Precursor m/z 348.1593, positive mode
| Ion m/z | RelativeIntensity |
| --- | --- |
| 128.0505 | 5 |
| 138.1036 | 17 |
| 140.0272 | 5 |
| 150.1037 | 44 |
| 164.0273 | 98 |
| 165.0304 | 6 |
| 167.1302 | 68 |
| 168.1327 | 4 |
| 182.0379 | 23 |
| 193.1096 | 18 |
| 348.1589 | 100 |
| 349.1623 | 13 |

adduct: [M+H]+
neutral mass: 347.1513
formula: C17H22ClN5O
fragments: 182.0379 C9H9ClNO+; 167.1302 C8H15N4+; 164.0273 C9H7ClN+; 140.0272 C7H7ClN+; 138.1036 C7H12N3+
smiles: C(CNC(=O)c1cc(Cl)ccc1NCC)c1nnc2n1CCCC2
name: 5-chloro-2-(ethylamino)-N-(2-{5H,6H,7H,8H-[1,2,4]triazolo[4,3-a]pyridin-3-yl}ethyl)benzamide
instrument: Bruker timsTOF Pro 2
collision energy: 20/40/60 eV combined
ccs: 188.6
